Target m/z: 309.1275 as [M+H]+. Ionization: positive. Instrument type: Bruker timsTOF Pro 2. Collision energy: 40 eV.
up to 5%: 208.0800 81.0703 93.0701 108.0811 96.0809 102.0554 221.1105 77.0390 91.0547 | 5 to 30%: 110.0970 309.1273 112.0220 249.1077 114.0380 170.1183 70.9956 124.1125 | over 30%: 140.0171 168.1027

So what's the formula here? C15H20N2O3S. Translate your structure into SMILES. COC(=O)C1C2CCCC2CN1C(=O)c1sc(C)nc1C. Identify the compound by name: methyl 2-(2,4-dimethyl-1,3-thiazole-5-carbonyl)-octahydrocyclopenta[c]pyrrole-1-carboxylate.
